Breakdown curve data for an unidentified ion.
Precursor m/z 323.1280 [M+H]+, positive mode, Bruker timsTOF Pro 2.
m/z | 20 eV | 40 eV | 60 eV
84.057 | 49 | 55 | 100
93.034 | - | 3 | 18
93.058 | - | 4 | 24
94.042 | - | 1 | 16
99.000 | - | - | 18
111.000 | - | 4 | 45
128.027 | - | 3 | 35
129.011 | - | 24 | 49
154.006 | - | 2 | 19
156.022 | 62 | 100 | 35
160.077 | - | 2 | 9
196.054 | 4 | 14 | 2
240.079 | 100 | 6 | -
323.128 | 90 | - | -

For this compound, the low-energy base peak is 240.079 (C12H15ClNO2+) and the high-energy base peak is 84.057 (C3H6N3+).
{"fragments": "240.079 C12H15ClNO2+, 196.054 C10H11ClNO+, 156.022 C7H7ClNO+, 154.006 C7H5ClNO+, 129.011 C6H6ClO+, 128.027 C6H7ClN+, 111.000 C6H4Cl+, 99.000 C5H4Cl+", "formula": "C15H19ClN4O2", "smiles": "Cn1cnnc1CNc1cc(Cl)ccc1OCC1CCCO1"}
